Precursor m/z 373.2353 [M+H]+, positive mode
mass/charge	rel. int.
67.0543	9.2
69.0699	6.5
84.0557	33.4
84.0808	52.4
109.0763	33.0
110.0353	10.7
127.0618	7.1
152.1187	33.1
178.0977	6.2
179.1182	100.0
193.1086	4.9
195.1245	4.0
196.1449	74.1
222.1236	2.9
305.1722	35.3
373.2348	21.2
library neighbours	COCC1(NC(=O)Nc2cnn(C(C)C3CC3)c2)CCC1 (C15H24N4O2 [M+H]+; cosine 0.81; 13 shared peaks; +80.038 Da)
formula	C19H28N6O2
fragments	196.1449 C10H18N3O+, 179.1182 C10H15N2O+, 84.0808 C5H10N+
groups	urea, pyrazole
smiles	CC(C)c1nc(C2(NC(=O)Nc3cnn(C(C)C4CC4)c3)CCCC2)no1
instrument	Bruker timsTOF Pro 2
collision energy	stepped 20/40/60 eV
ccs	201.5
